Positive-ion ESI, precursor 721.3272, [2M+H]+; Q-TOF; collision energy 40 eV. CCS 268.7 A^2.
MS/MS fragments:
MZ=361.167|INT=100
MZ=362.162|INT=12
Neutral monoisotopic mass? 360.1586. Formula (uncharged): C21H20N4O2. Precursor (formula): C42H41N8O4+. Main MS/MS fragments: 361.167 C21H21N4O2+. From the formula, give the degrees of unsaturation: 14.
